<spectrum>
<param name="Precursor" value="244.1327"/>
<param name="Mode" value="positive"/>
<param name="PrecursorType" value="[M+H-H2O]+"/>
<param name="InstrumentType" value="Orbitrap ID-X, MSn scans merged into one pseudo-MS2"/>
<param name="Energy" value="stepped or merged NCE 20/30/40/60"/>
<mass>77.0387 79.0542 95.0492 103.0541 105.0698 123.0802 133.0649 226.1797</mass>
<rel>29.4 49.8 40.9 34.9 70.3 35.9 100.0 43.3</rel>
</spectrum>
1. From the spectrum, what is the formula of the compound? C15H19NO3
2. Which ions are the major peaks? 133.0649 C9H9O+; 105.0698 C8H9+; 79.0542 C6H7+
3. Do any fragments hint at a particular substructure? 77.0387 = phenyl
4. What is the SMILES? C1C(C(=O)O)CCCN1C(=O)c1cc(C)cc(C)c1
5. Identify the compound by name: 1-(3,5-dimethylbenzoyl)piperidine-3-carboxylic acid
